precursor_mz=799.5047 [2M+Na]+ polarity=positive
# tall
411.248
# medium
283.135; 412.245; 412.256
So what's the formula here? C20H32N6O2
Which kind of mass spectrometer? Bruker timsTOF Pro 2
Which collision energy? 60 eV
CCS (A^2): 276.9
